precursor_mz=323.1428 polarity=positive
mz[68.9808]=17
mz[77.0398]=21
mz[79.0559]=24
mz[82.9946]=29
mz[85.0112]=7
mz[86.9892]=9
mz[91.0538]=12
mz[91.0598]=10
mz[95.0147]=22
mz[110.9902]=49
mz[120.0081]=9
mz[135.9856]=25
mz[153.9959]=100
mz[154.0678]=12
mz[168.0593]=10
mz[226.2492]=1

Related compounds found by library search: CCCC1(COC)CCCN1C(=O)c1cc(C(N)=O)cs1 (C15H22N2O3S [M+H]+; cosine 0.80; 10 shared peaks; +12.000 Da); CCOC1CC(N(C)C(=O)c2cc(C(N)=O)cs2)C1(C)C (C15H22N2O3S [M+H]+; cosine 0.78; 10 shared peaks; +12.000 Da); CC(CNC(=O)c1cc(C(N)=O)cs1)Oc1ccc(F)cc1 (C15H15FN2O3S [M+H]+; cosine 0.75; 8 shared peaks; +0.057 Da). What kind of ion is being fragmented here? [M+H]+. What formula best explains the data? C16H22N2O3S. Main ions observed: 153.9959 C6H4NO2S+, 135.9856 C6H2NOS+, 110.9902 C5H3OS+, 91.0538 C7H7+, 85.0112 C4H5S+, 82.9946 C4H3S+, 79.0559 C6H7+, 77.0398 C6H5+. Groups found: amide; thiophene. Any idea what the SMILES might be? C1CCCC12C(NC(=O)c1cc(C(N)=O)cs1)CC2OCC. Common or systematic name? N2-{3-ethoxyspiro[3.4]octan-1-yl}thiophene-2,4-dicarboxamide. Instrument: Bruker timsTOF Pro 2. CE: 60 eV. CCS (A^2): 263.1.
